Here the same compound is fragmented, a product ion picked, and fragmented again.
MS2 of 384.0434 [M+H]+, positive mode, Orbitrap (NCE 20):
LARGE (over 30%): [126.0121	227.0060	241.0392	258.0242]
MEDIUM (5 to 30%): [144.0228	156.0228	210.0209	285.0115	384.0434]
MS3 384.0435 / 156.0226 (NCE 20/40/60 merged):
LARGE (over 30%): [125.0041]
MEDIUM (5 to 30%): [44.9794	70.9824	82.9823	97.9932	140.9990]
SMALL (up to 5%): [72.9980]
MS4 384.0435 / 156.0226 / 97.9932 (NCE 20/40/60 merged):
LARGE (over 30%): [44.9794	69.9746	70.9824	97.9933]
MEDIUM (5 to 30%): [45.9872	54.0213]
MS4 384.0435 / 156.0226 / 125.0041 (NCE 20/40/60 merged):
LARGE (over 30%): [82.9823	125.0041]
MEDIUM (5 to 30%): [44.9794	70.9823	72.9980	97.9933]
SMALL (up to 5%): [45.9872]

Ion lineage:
C13H14N5O5S2+, minus C8H8N2O4S gives C5H6N3OS+, minus C2H4NO gives C3H2N2S+
C13H14N5O5S2+, minus C8H8N2O4S gives C5H6N3OS+, minus CH3O gives C4H3N3S+
1. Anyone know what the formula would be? C13H13N5O5S2
2. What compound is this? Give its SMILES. CON=C(C(=O)NC1C(=O)N2C(C(=O)O)=CCSC12)c1csc(N)n1
3. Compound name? ceftizoxime
